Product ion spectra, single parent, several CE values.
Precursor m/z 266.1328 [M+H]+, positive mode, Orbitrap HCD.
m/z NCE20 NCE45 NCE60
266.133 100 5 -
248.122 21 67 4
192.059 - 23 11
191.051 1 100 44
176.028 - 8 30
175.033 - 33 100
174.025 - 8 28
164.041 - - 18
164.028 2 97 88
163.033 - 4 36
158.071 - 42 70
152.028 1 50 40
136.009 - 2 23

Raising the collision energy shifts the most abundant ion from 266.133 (C13H20N3OS+) to 175.033 (C9H7N2S+).
Product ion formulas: 248.122 C13H18N3S+; 192.059 C9H10N3S+; 191.051 C9H9N3S+; 176.028 C8H6N3S+; 175.033 C9H7N2S+; 174.025 C9H6N2S+; 164.028 C7H6N3S+; 163.033 C8H7N2S+
Predicted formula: C13H19N3OS
Which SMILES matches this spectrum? CC(C)(C)CC(O)CNc1ncnc2ccsc12
